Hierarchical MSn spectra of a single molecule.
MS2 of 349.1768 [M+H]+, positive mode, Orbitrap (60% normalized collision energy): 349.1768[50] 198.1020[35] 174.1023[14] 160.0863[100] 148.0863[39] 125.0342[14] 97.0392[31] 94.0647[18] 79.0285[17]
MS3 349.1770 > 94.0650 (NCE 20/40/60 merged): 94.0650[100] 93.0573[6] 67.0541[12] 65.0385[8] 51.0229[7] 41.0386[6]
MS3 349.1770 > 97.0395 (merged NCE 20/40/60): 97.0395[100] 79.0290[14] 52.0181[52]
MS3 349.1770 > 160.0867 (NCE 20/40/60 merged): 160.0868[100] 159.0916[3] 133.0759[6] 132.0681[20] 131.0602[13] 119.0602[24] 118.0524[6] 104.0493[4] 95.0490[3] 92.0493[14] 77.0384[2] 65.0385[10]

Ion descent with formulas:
C19H21N6O+ -(C13H13N5O)-> C6H8N+
C19H21N6O+ -(C10H11N3O)-> C9H10N3+
Question: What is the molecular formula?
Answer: C19H20N6O
Question: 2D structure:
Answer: Cn1c(N2CC3CN(C(=O)c4cnccn4)CC3C2)nc2ccccc21
